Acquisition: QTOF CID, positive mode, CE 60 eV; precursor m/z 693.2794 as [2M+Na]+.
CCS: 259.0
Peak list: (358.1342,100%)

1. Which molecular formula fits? C17H19F2N3O2
